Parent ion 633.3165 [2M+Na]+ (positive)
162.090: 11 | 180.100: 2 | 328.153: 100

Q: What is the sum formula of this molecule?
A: C17H23NO4
Q: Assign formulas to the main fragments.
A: 328.153 C17H23NNaO4+, 162.090 C8H13NNaO+
Q: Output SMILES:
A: OC(=O)CCC1CCCCN1C(=O)Cc1ccc(OC)cc1
Q: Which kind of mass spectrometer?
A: Bruker timsTOF Pro 2
Q: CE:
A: 60 eV
Q: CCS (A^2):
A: 239.8
